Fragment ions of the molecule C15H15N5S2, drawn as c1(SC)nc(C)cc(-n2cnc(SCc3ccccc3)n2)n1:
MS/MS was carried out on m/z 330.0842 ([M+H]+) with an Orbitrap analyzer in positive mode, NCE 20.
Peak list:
major (>30%) | 91.054 [C7H7+], 330.084 [C15H16N5S2+]
moderate (5-30%) | 123.026 [C7H7S+], 181.054
minor (<5%) | 208.065 [C8H10N5S+], 252.037 [C9H10N5S2+]
